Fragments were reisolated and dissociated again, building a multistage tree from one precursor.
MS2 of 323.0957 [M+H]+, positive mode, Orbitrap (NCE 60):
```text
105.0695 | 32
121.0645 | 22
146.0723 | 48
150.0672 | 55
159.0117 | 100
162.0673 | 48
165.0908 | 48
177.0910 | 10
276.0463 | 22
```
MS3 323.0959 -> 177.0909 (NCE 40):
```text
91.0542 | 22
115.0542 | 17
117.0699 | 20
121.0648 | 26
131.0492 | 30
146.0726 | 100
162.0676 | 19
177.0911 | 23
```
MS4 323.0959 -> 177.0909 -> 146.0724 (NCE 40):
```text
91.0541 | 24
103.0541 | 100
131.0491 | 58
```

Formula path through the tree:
C16H17ClFN2O2+ -(C5H4ClFN2)-> C11H13O2+ -(CH3O)-> C10H10O+
1. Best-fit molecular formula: C16H16ClFN2O2
2. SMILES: COc1cc2c(cc1OC)CN(c1ncc(Cl)cc1F)CC2
